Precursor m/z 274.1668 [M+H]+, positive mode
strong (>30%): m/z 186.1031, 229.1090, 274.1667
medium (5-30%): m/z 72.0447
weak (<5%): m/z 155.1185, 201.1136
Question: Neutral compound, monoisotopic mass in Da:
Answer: 273.1590
Question: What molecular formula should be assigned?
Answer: C14H19N5O
Question: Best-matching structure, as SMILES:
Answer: CN(C)C(=O)NC1CCCN(c2cccnc2C#N)C1
Question: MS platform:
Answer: Bruker timsTOF Pro 2
Question: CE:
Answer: 20 eV
Question: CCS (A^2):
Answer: 161.5
